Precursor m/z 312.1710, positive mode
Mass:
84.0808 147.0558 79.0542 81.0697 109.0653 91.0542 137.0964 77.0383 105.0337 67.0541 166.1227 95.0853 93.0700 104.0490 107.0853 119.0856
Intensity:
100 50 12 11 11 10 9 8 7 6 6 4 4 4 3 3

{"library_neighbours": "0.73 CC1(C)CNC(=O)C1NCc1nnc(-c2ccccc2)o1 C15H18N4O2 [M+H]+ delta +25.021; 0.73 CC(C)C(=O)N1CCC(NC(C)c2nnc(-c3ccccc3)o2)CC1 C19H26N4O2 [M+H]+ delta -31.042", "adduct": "[M+H]+", "formula": "C18H21N3O2", "fragments": "147.0558 C8H7N2O+; 84.0808 C5H10N+; 79.0542 C6H7+", "diagnostic_ions": "77.0383 = phenyl", "rdbe": "10", "smiles": "c1ccc(-c2nnc(CNC3C4CCOC4C34CCC4)o2)cc1", "name": "N-[(5-phenyl-1,3,4-oxadiazol-2-yl)methyl]-4-oxaspiro[bicyclo[3.2.0]heptane-6,1'-cyclobutan]-7-amine", "instrument": "Bruker timsTOF Pro 2", "collision_energy": "40 eV", "ccs": "182.5"}
